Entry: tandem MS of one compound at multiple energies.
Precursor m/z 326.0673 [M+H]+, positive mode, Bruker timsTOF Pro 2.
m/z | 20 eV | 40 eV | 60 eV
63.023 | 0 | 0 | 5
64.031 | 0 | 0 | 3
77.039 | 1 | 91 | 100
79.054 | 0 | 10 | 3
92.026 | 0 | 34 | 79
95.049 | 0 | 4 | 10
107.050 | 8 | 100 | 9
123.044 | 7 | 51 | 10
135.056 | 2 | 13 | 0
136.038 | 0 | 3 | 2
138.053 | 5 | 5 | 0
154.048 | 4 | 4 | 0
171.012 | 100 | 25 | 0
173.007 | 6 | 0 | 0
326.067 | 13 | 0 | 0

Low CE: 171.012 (C7H7O3S+) most intense. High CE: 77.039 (C6H5+) most intense.
Question: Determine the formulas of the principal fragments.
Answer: 171.012 C7H7O3S+, 107.050 C7H7O+, 92.026 C6H4O+, 77.039 C6H5+
Question: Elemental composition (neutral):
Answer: C12H14F3NO4S
Question: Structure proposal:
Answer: COc1ccc(S(=O)(=O)N2CCC(O)(C(F)(F)F)C2)cc1
